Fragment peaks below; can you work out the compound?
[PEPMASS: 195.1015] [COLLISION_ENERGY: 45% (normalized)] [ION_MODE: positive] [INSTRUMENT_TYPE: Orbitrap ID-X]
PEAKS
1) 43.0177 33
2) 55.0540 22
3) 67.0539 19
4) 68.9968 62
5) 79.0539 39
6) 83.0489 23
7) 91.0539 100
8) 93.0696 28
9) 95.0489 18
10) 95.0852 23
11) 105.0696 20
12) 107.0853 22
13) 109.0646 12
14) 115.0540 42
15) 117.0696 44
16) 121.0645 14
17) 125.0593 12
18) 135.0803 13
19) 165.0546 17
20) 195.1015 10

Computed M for [M+H]+: 195.1015 - 1.0073 = 194.0942
4 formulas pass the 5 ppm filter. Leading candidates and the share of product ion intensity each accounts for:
C11H14O3 -0.4 ppm, 93%
C9H16F2S +0.8 ppm, 14%
C6H15ClN4O +4.0 ppm, 12%
C5H15N4O2P +5.0 ppm, 82%
Note: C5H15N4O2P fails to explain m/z 165.0546, but C11H14O3 accounts for it as C9H9O3+.
Selected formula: C11H14O3 (error -0.4 ppm, RDBE 5).
Main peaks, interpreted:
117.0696 C9H9+, loss of C2H6O3
115.0540 C9H7+, loss of C2H8O3
107.0853 C8H11+, loss of C3H4O3
93.0696 C7H9+, loss of C4H6O3
91.0539 C7H7+, loss of C4H8O3
83.0489 C5H7O+, loss of C6H8O2
55.0540 C4H7+, loss of C7H8O3
Class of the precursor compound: Pyrans / Pyranones and derivatives
Final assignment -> 5-[(E)-but-1-enyl]-4-methoxy-6-methylpyran-2-one, C11H14O3, COc1cc(=O)oc(C)c1C=CCC
Can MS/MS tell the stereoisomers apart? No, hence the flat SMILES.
